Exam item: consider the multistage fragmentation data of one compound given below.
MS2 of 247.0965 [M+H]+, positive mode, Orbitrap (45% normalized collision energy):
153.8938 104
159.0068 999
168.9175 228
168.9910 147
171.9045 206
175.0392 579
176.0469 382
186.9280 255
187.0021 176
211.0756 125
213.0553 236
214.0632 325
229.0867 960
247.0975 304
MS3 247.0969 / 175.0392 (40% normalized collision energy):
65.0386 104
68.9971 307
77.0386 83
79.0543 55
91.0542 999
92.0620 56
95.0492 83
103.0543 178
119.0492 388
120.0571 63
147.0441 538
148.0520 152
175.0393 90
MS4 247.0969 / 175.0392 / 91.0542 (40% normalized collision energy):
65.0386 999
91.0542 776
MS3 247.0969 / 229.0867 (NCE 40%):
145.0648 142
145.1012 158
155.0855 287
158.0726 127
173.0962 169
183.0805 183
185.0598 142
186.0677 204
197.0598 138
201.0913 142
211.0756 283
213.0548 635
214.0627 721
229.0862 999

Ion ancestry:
C14H15O4+, minus C4H8O gives C10H7O3+
C14H15O4+, minus H2O gives C14H13O3+
FORMULA: C14H14O4
NAME: Decursinol
SMILES: c12cc3c(cc1ccc(=O)o2)CC(O)C(C)(C)O3
MAIN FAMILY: Apiaceae
